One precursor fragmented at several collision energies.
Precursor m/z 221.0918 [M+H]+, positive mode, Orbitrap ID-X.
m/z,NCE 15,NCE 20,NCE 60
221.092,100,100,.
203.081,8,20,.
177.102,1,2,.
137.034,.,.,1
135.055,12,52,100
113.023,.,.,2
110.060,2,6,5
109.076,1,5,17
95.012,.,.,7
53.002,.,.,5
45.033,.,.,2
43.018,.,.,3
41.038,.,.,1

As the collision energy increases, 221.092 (C11H13N2O3+) gives way to 135.055 (C7H7N2O+) as the dominant ion.
Fragment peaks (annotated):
203.081 C11H11N2O2+, 135.055 C7H7N2O+, 109.076 C6H9N2+
Molecular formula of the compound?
C11H12N2O3
Enter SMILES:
Cc1cc(NC(=O)C2(C(=O)O)CC2)ccn1
